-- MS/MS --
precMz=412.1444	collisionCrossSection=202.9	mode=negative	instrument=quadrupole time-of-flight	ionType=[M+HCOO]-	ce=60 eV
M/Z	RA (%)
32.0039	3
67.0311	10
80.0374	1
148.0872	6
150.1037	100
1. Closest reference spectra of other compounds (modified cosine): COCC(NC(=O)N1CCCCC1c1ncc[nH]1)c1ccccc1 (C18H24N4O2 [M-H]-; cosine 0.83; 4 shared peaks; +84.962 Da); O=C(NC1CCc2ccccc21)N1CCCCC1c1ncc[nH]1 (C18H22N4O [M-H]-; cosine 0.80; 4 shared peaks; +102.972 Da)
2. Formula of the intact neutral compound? C19H21N5OS
3. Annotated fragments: 150.1037 C8H12N3-; 148.0872 C8H10N3-; 67.0311 C3H3N2-
4. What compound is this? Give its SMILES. O=C(NCc1csc(-c2ccccc2)n1)N1CCCCC1c1cc[nH]n1
